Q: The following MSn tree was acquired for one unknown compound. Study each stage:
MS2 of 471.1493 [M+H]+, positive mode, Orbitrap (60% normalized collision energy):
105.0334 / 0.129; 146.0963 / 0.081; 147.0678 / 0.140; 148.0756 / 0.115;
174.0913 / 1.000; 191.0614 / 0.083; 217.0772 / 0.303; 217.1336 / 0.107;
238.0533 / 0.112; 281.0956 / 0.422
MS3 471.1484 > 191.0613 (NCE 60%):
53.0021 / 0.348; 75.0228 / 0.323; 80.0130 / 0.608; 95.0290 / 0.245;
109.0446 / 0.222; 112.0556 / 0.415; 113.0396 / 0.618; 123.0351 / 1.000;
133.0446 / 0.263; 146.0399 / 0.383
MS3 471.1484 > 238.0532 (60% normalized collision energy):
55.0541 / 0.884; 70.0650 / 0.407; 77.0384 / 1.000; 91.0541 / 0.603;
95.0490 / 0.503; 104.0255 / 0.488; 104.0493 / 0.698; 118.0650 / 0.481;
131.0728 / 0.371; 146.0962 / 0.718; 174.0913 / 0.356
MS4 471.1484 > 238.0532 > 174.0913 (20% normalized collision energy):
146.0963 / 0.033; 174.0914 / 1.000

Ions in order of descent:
C23H24FN4O4S+ -(C13H16N2O3S)-> C10H8FN2O+
C23H24FN4O4S+ -(C12H12FN3O)-> C11H12NO3S+
formula: C23H23FN4O4S
smiles: O=C(NCCn1nc(-c2ccc(F)cc2)ccc1=O)c1ccc(S(=O)(=O)N2CCCC2)cc1
